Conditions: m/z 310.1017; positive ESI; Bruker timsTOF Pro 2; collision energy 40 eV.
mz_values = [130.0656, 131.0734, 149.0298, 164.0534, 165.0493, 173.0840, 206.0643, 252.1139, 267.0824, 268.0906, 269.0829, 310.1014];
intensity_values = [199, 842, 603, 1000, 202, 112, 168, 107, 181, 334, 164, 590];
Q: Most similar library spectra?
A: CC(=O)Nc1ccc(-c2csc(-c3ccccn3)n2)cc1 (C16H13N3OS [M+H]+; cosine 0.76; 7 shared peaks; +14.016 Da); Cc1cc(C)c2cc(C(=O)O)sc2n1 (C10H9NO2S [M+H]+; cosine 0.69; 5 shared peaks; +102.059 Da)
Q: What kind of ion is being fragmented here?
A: [M+H]+
Q: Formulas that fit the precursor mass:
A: C8H16ClN7O4 (-2.6 ppm), C17H15N3OS (+2.7 ppm), C9H16F5N3OS (+3.2 ppm), C12H15F4N3S (+6.9 ppm), C14H11N7O2 (-9.7 ppm); 48 CHNOPSFCl formulas within 10 ppm
Q: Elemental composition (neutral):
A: C17H15N3OS
Q: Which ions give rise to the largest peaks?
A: 268.0906 C15H14N3S+
Q: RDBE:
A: 12
Q: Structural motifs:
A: amide; benzene ring; pyridine; thiazole
Q: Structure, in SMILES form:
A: CC(=O)Nc1ccc(-c2nc(-c3ccccn3)sc2C)cc1
